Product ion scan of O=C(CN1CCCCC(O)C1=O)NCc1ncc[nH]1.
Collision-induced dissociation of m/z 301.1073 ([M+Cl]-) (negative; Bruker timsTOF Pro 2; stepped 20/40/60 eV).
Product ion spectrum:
- 265.130,100.0
- 185.093,25.3
- 167.082,65.1
- 155.084,10.2
- 83.024,8.5
